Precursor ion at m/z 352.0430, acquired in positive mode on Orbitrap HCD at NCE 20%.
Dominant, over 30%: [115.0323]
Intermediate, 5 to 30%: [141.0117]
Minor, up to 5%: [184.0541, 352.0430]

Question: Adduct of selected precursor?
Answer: [M+H]+
Question: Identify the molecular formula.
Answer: C14H13N3O4S2
Question: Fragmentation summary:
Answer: 184.0541 C7H10N3OS+; 141.0117 C5H5N2OS+; 115.0323 C4H7N2S+
Question: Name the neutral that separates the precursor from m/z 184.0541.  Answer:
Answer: C7H4O3S
Question: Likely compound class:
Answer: Organoheterocyclic compounds / Benzothiazines
Question: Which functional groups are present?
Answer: amide, sulfonamide, benzene ring, thiazole
Question: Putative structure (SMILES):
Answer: Cc1cnc(NC(=O)C2=C(O)c3ccccc3S(=O)(=O)N2C)s1
Question: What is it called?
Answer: meloxicam
